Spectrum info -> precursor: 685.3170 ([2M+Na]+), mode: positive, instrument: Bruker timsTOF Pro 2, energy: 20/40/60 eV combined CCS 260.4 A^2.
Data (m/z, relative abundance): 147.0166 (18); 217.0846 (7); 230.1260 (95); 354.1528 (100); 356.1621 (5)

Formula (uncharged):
C16H21N5O3
Give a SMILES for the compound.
O(c1cccnc1N(C)C)C1CCN(C(=O)Nc2cc(C)on2)C1
